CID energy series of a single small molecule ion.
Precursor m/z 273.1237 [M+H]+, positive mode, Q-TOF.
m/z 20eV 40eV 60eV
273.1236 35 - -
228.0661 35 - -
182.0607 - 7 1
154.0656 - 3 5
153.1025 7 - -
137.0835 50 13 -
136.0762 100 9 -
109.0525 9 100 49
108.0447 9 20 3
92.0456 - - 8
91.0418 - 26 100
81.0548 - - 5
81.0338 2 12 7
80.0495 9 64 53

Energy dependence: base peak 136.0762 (C8H10NO+) at low CE -> 91.0418 (C6H5N+) at high CE.
Assign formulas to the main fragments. 228.0661 C13H10NO3+, 137.0835 C8H11NO+, 136.0762 C8H10NO+, 109.0525 C6H7NO+, 108.0447 C6H6NO+, 91.0418 C6H5N+, 80.0495 C5H6N+
Formula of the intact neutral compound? C15H16N2O3
Annotation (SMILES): CCOc1cccc(COc2ccc(C(N)=O)cc2)n1
